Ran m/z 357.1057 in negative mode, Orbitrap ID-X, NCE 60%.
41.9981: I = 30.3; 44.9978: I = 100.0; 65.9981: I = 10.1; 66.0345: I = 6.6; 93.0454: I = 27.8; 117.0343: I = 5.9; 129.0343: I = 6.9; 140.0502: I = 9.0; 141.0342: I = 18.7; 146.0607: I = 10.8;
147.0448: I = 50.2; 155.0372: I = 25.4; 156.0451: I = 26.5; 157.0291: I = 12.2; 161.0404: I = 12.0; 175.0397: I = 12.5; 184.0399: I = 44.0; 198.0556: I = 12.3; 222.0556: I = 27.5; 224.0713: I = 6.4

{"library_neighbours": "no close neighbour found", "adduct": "[M+HCOO]-", "formula": "C15H15F3N2O2", "fragments": "147.0448 C9H7O2-, 93.0454 C5H5N2-, 41.9981 CNO-", "smiles": "N#CCCCNC(=O)C1Cc2ccccc2OC1C(F)(F)F"}
